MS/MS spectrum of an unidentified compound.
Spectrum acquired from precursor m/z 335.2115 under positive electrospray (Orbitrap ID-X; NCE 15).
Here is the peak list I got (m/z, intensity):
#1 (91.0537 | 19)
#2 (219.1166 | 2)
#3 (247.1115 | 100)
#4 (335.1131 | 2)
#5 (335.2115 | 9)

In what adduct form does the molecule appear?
[M+H]+
Proposed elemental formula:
C22H26N2O
What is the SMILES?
CN(C)CCNCc1c(OCc2ccccc2)ccc2ccccc12
